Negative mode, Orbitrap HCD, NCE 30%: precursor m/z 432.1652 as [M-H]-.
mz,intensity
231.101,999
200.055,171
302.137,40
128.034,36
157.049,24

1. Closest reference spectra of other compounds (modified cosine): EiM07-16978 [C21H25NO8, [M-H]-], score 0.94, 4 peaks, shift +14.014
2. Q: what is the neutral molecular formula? C22H27NO8
3. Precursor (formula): C22H26NO8-
4. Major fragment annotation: 231.101 C14H15O3-; 200.055 C8H10NO5-; 128.034 C5H6NO3-
5. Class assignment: Organic acids and derivatives > Carboxylic acids and derivatives
6. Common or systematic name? EiM07-16994
7. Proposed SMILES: CCCCc1cc(=O)oc2c(C)c(OC(C)C(=O)NC(CCC(=O)O)C(=O)O)ccc12
